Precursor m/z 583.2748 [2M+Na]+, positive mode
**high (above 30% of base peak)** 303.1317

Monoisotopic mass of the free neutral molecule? 280.1423
Anyone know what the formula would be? C14H20N2O4
Q: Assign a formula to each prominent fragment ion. 303.1317 C14H20N2NaO4+
MS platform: Bruker timsTOF Pro 2
CE: 20 eV
CCS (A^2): 253.6
